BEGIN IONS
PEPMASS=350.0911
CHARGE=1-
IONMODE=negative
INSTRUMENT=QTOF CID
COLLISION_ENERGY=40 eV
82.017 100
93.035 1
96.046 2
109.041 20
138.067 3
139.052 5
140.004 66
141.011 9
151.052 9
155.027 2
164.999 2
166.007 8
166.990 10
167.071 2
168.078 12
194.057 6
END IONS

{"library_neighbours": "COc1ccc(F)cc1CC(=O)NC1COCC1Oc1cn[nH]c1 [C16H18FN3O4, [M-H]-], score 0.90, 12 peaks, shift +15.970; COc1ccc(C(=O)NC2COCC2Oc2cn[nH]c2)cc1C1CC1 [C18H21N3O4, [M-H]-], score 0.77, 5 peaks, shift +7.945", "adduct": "[M-H]-", "formula": "C16H18ClN3O4", "fragments": "168.078 C7H10N3O2-, 166.990 C8H4ClO2-, 109.041 C5H5N2O-", "groups": "amide; methoxy; benzene ring; pyrazole; aryl chloride", "smiles": "COc1cccc(Cl)c1CC(=O)NC1COCC1Oc1cn[nH]c1"}
